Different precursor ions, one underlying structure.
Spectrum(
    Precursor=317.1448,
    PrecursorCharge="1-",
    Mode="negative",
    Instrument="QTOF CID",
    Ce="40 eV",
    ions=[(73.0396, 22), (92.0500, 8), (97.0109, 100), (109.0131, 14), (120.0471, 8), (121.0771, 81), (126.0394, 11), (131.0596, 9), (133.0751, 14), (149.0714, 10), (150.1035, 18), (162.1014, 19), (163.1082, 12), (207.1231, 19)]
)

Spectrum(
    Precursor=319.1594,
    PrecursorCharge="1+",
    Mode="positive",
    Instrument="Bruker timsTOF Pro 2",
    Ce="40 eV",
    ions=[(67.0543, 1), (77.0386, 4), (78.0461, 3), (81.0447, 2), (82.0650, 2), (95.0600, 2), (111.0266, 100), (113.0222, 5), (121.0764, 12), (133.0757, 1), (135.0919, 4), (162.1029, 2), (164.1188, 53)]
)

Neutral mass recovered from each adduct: 318.1521 from 317.1448 as [M-H]-, 318.1521 from 319.1594 as [M+H]+.
1. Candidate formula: C16H22N4OS
2. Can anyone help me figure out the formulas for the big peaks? from the [M+H]+ precursor, 164.1188 C9H14N3+, 135.0919 C8H11N2+, 121.0764 C7H9N2+, 111.0266 C6H7S+, 77.0386 C6H5+
3. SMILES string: Cc1ccc(CNC(=O)CN2CCCC(c3ccn[nH]3)C2)s1
